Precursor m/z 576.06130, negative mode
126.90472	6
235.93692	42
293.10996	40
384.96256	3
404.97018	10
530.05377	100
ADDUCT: [M+HCOO]-
FORMULA: C21H21F3IN3O2
CLASS: Benzenoids > Benzene and substituted derivatives > Benzoic acids and derivatives
SMILES: O=C(c1ccc(F)c(F)c1Nc1ccc(I)cc1F)N1CC(O)(C2CCCCN2)C1
NAME: Cobimetinib
INSTRUMENT: Orbitrap ID-X
COLLISION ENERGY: NCE 15
